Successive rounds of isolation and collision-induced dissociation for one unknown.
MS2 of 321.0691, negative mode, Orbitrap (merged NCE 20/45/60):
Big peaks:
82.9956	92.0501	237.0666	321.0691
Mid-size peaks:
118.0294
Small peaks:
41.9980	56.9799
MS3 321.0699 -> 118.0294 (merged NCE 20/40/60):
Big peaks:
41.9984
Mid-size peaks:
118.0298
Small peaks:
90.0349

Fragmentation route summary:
C18H13N2O2S- -(C11H9NOS)-> C7H4NO-
Adduct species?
[M-H]-
What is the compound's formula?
C18H14N2O2S
Predicted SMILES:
s1cccc1C(=O)Nc1ccc(C(=O)Nc2ccccc2)cc1
